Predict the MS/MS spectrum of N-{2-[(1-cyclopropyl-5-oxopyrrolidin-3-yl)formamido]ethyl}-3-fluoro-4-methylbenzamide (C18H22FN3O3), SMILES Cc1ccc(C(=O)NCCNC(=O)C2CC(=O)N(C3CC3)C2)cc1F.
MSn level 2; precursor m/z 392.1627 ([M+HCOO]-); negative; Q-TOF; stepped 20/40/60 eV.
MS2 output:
+++, 30-100%: 98.0245 [C4H4NO2-], 346.1575 [C18H21FN3O3-]. ++, 5-30%: 110.0248 [C5H4NO2-], 167.0853, 195.0938 [C10H12FN2O-], 277.0995 [C14H14FN2O3-]. +, 0-5%: 167.0805.
CCS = 195.9
